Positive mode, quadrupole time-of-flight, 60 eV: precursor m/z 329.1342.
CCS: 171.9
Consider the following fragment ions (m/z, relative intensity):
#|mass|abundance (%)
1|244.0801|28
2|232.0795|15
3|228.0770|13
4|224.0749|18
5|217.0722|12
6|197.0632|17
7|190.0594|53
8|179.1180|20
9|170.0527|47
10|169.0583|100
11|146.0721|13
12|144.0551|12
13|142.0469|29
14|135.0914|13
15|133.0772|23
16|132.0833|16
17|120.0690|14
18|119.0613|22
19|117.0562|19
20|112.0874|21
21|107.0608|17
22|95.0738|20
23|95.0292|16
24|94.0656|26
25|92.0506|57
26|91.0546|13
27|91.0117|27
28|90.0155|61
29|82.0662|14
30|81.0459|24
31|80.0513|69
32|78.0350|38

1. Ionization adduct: [M+H]+
2. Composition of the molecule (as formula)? C13H15F3N6O
3. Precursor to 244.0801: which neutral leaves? C4H7NO
4. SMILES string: c12nnc(C(F)(F)F)n1nc(N1CC(=O)NC(C)C1)c(C)c2C
